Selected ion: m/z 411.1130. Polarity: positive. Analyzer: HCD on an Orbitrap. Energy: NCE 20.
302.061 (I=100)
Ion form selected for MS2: [M+H]+. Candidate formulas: C18H12F2N8O2 (+1.5 ppm), C11H20FN8O4PS (+1.8 ppm), C12H22F3N2O8P (-2.1 ppm), C19H23ClN2O4S (-2.4 ppm), C14H20F2N4O6S (-3.5 ppm); 110 CHNOPSFCl formulas within 5 ppm. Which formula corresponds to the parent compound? C19H23ClN2O4S. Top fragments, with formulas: 302.061 C13H17ClNO3S+. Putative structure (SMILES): COc1ccc(Cl)cc1S(=O)(=O)N1CCC(COc2ccncc2C)CC1.
